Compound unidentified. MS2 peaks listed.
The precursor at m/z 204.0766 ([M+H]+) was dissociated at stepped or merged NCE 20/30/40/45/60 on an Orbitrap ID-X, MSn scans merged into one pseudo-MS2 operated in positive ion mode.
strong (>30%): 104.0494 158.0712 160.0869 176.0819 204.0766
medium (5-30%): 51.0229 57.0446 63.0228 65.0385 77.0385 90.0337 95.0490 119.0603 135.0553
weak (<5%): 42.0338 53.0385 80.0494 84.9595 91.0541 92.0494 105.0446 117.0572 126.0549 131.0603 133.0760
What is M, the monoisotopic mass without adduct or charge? 203.0695
What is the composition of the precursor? C10H10N3O2+
Which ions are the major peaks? 176.0819 C9H10N3O+, 160.0869 C9H10N3+, 158.0712 C9H8N3+
Identify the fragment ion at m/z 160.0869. C9H10N3+
Which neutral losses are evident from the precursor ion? CO (carbon monoxide) to 176.0819, CO2 (carbon dioxide) to 160.0869, CH2O2 (formic acid (or H2O + CO)) to 158.0712
Class-specific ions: 77.0385 = phenyl
Neutral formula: C10H9N3O2
RDBE: 8
Substructures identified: carboxylic acid; benzene ring
Molecular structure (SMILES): Cn1cnc(-c2ccc(C(=O)O)cc2)n1
